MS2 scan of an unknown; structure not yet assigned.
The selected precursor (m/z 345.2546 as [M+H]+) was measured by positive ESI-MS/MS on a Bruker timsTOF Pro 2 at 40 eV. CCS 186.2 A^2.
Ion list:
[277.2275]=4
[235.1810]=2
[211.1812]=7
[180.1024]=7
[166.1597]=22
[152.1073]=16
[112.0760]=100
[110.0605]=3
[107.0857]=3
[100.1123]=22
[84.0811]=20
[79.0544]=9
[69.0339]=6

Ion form [M+H]+; neutral M computed as 345.2546 - 1.0073 = 344.2473.
Searched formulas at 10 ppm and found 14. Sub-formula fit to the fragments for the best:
C18H33FN2O3 -0.6 ppm, 94%
C21H32N2O2 +2.7 ppm, 100%
C16H33ClN6 +5.2 ppm, 35%
C18H36N2O2S -7.0 ppm, 94%
C14H29FN8O +7.2 ppm, 97%
Final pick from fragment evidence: C21H32N2O2, at +2.7 ppm, RDBE 7.
Proposed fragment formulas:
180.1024 C10H14NO2+, loss of C11H19N
166.1597 C11H20N+, loss of C10H13NO2
152.1073 C9H14NO+, loss of C12H19NO
112.0760 C6H10NO+, loss of C15H23NO
100.1123 C6H14N+, loss of C15H19NO2
84.0811 C5H10N+, loss of C16H23NO2; tetrahydropyridinium (piperidine type)
79.0544 C6H7+, loss of C15H26N2O2
Matched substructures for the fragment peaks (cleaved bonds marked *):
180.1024 *C(=O)C1CCN(C(=O)C2CC2)CC1
166.1597 *N(CC1CC2C=CC1C2)C(C)C
152.1073 *C1CCN(C(=O)C2CC2)CC1
84.0811 *C1CCN(*)CC1
Candidate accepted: CC(C)N(CC1CC2C=CC1C2)C(=O)C1CCN(C(=O)C2CC2)CC1, C21H32N2O2.
